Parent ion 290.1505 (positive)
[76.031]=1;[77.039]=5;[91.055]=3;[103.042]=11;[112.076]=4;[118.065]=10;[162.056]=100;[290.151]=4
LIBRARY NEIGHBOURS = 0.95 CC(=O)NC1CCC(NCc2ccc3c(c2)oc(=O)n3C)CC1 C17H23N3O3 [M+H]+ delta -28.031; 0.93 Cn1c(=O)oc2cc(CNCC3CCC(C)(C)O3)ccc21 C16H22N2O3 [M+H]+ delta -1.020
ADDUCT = [M+H]+
FORMULA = C15H19N3O3
FRAGMENTS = 162.056 C9H8NO2+, 118.065 C8H8N+, 112.076 C6H10NO+, 103.042 C7H5N+, 77.039 C6H5+
NAME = 3-methyl-6-{[(1-methyl-6-oxopiperidin-3-yl)amino]methyl}-2,3-dihydro-1,3-benzoxazol-2-one
SMILES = CN1CC(NCc2ccc3c(c2)oc(=O)n3C)CCC1=O
INSTRUMENT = Bruker timsTOF Pro 2
COLLISION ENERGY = stepped 20/40/60 eV
CCS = 170.8
